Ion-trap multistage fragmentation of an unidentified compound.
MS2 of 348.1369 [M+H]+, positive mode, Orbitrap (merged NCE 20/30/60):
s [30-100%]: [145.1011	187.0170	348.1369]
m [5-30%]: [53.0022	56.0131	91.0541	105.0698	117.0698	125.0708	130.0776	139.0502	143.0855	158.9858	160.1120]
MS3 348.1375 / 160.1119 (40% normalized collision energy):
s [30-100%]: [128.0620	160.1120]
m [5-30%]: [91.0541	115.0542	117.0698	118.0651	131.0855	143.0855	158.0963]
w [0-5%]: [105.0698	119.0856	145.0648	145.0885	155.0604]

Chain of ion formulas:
C17H22N3O3S+, minus C6H8N2O3S gives C11H14N+
FORMULA	C17H21N3O3S
SMILES	Cc1cccc(C2CCCN2S(=O)(=O)c2cnn3c2OCCC3)c1
